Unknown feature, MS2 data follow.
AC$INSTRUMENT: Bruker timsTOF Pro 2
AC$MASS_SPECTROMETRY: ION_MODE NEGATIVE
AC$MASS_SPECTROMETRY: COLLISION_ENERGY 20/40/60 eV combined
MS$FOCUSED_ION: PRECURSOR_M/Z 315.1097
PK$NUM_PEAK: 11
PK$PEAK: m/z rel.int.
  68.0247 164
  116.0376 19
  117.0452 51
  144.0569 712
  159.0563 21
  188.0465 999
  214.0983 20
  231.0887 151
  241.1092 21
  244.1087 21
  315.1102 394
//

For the [M-H]- case the neutral comes to 315.1097 + 1.0073 = 316.1170 Da.
Taking C15H16N4O4 from the 51 candidates at 10 ppm (-0.6 ppm error, RDBE 10).
Fragment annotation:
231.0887 C11H11N4O2-, loss of C4H4O2
144.0569 C8H6N3-, loss of C7H9NO4
68.0247 C2H2N3-, loss of C13H13NO4
The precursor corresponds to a C15H16N4O4 species with structure O=C(O)CC1CN(C(=O)c2cccc(-n3cncn3)c2)CCO1.
